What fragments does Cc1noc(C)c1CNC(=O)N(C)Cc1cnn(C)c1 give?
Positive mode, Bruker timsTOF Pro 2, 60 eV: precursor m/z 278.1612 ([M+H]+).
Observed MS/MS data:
[95.0604,999] "C5H7N2+"
[68.0494,126] "C4H6N+"
[83.0603,125] "C4H7N2+"
[124.0879,20] "C6H10N3+"
CCS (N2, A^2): 156.4
